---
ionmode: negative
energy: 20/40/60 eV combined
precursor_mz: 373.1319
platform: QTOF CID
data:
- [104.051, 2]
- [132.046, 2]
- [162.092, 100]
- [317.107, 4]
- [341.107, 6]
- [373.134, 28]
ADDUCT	[M-H]-
FORMULA	C20H23ClN2O3
PRECURSOR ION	C20H22ClN2O3-
FRAGMENTS	341.107 C19H18ClN2O2-, 317.107 C17H18ClN2O2-, 162.092 C10H12NO-
GROUPS	amide; methoxy; benzene ring; aryl chloride
SMILES	CCC(=O)NC(C(=O)NCC(OC)c1ccc(Cl)cc1)c1ccccc1
